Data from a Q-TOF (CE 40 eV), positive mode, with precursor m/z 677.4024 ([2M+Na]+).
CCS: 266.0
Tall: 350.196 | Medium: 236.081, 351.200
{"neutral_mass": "327.2059", "formula": "C18H25N5O", "precursor_ion": "C36H50N10NaO2+", "fragments": "350.196 C18H25N5NaO+, 236.081 C12H11N3NaO+", "name": "3-(4-ethylpiperazin-1-yl)-N-(1-phenyl-1H-pyrazol-3-yl)propanamide", "smiles": "CCN1CCN(CCC(=O)Nc2ccn(-c3ccccc3)n2)CC1"}
